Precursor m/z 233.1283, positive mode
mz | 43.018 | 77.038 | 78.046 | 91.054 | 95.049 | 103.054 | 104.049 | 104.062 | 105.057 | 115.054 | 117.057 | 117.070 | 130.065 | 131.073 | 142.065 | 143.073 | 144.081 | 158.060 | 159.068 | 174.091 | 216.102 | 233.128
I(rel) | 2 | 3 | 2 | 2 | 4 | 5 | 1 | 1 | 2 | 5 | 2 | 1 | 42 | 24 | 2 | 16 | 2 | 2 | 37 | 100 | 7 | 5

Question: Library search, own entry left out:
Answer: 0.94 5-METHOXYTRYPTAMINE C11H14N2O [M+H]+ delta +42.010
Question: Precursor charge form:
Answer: [M+H]+
Question: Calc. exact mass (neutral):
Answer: 232.1212
Question: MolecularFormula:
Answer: C13H16N2O2
Question: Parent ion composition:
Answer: C13H17N2O2+
Question: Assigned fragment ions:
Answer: 174.091 C11H12NO+; 159.068 C10H9NO+; 130.065 C9H8N+
Question: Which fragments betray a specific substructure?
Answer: 130.065 = indolylmethyl (quinolinium); 77.038 = phenyl
Question: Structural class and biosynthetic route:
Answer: Alkaloids > Tryptophan alkaloids
Question: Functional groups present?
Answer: amide, methoxy, benzene ring, indole
Question: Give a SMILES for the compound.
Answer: COc1ccc2[nH]cc(CCNC(C)=O)c2c1
Question: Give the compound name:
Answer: Melatonin
Question: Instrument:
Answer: Orbitrap ID-X, MSn scans merged into one pseudo-MS2
Question: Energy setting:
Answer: merged NCE 15/20/40/60
